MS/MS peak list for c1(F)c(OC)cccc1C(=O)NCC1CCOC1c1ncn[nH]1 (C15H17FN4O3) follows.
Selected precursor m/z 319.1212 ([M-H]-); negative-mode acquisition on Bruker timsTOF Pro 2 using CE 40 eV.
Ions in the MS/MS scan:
75.024: 0.15 <C6H3-> / 91.019: 0.25 <C6H3O-> / 95.030: 0.41 <C6H4F-> / 96.020: 0.24 <C3H2N3O-> / 105.035: 0.58 <C7H5O-> / 107.048: 0.04 / 108.057: 1.00 <C5H6N3-> / 111.025: 0.16 <C6H4FO-> / 120.056: 0.11 <C6H6N3-> / 125.041: 0.23 <C7H6FO-> / 200.033: 0.13 / 319.119: 0.08 <C15H16FN4O3->
Collision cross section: 173.1
